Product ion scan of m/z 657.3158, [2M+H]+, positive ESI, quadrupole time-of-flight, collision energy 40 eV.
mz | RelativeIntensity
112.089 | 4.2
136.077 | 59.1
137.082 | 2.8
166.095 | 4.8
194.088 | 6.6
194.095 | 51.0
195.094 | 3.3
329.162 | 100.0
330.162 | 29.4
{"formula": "C17H20N4O3", "fragments": "329.162 C17H21N4O3+, 136.077 C8H10NO+", "groups": "amide; lactam; methoxy; benzene ring; pyrazole", "name": "N-(3,5-dimethyl-1H-pyrazol-4-yl)-1-(4-methoxyphenyl)-5-oxopyrrolidine-3-carboxamide", "smiles": "C1C(C(=O)Nc2c(C)n[nH]c2C)CC(=O)N1c1ccc(OC)cc1"}
